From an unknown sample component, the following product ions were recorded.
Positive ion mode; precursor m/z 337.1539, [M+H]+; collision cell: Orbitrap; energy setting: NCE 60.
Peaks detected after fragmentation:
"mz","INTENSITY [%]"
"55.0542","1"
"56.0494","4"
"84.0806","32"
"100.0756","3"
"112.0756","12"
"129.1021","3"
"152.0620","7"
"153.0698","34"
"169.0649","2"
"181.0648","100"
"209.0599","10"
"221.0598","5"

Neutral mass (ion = [M+H]+): 337.1539 - 1.0073 = 336.1466 Da.
5 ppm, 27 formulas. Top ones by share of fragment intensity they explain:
C14H21N6O2P +0.8 ppm, 95%
C20H20N2O3 -2.3 ppm, 100%
C13H17FN8O2 +2.3 ppm, 100%
C11H22FN6O3P -2.6 ppm, 100%
C13H20N8OS -4.3 ppm, 100%
Tie-break: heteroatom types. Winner C20H20N2O3 (-2.3 ppm, RDBE 12); runner-up C13H17FN8O2 needs more element kinds.
Diagnostic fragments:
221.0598 C15H9O2+, loss of C5H12N2O
209.0599 C14H9O2+, loss of C6H12N2O
181.0648 C13H9O+, loss of C7H12N2O2
153.0698 C12H9+, loss of C8H12N2O3
152.0620 C12H8+, loss of C8H13N2O3
112.0756 C6H10NO+, loss of C14H11NO2
84.0806 C5H10N+, loss of C15H11NO3; tetrahydropyridinium (piperidine type)
Each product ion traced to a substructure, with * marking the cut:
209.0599 *C(=O)Cc1cc2c(ccc3ccccc32)o1
181.0648 *Cc1cc2c(ccc3ccccc32)o1
84.0806 *C1CCCN(*)C1
Everything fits NC(=O)C1CCCN(C(=O)Cc2cc3c(ccc4ccccc43)o2)C1, a C20H20N2O3 molecule.
